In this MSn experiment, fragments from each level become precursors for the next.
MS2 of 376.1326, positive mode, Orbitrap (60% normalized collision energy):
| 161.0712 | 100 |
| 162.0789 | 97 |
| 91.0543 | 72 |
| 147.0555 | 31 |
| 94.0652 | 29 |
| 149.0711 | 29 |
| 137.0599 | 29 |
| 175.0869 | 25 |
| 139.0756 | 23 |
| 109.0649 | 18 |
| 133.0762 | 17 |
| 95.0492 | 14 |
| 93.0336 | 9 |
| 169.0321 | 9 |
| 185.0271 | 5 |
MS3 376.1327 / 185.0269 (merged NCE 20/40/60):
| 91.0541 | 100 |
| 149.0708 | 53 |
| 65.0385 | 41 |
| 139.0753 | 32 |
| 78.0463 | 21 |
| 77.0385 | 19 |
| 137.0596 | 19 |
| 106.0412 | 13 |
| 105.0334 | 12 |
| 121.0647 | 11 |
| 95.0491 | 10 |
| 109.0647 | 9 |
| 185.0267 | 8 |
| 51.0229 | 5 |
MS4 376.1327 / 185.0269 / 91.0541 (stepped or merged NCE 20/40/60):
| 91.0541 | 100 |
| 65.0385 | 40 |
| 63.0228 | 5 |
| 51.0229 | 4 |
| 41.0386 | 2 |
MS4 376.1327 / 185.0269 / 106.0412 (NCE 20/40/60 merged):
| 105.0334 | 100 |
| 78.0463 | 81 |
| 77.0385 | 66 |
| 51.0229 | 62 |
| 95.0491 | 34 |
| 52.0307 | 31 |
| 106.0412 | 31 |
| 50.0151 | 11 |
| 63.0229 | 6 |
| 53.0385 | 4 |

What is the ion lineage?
C18H22N3O4S+, minus C10H13N3O gives C8H9O3S+, minus CH2O3S gives C7H7+
C18H22N3O4S+, minus C10H13N3O gives C8H9O3S+, minus CH3O2S gives C7H6O+
1. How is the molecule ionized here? [M+H]+
2. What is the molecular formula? C18H21N3O4S
3. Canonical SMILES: COc1ccc(S(=O)(=O)NCCc2nc(-c3ccco3)cn2C)c(C)c1
